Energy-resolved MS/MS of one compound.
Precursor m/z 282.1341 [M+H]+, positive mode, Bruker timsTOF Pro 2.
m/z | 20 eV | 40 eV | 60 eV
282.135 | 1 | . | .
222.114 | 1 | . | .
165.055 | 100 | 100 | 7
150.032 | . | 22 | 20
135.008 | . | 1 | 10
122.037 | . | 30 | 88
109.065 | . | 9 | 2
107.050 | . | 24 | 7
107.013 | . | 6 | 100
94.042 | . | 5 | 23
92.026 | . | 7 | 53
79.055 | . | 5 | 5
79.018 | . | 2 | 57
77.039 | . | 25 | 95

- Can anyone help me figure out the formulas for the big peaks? 165.055 C9H9O3+, 150.032 C8H6O3+, 122.037 C7H6O2+, 107.050 C7H7O+, 94.042 C6H6O+, 92.026 C6H4O+, 77.039 C6H5+
- Empirical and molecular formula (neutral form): C14H19NO5
- Suggested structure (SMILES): COC(=O)C(C)(C)NC(=O)c1cc(OC)ccc1OC
- Chemical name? methyl 2-[(2,5-dimethoxyphenyl)formamido]-2-methylpropanoate
